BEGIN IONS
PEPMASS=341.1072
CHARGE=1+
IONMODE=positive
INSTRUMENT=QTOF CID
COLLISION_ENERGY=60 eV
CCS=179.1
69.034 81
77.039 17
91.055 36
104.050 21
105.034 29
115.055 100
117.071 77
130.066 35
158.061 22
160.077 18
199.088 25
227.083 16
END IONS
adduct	[M+H]+
neutral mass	340.0994
precursor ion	C17H17N4O2S+
fragments	77.039 C6H5+
diagnostic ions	77.039 = phenyl
formula	C17H16N4O2S
rdbe	12
groups	thioether; benzene ring; pyrimidine
smiles	[nH]1c(SCc2nnc(C3CC3)o2)nc(=O)c(C)c1-c1ccccc1
